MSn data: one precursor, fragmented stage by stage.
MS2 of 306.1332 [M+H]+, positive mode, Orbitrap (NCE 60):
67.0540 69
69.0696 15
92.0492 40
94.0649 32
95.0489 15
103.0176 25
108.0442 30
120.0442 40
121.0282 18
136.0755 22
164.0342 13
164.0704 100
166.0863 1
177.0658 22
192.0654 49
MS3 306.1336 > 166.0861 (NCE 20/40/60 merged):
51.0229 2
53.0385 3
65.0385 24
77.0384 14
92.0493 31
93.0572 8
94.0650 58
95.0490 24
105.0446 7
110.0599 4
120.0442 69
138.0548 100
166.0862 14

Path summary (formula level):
C16H20NO5+ -(C7H8O3)-> C9H12NO2+
1. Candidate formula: C16H19NO5
2. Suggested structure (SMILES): C1CC(C(=O)Nc2ccc(C(=O)OCC)cc2)CC1C(=O)O
